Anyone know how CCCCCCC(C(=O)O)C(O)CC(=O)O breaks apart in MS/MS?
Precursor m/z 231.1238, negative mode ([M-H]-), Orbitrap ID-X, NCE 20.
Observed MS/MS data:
Big peaks [30-100%]: 169.1234 [C10H17O2-]
Mid-size peaks [5-30%]: 87.0088 [C3H3O3-]; 127.1129 [C8H15O-]; 143.1079 [C8H15O2-]; 231.1232 [C11H19O5-]
Small peaks [0-5%]: 41.0032 [C2HO-]; 43.0188 [C2H3O-]
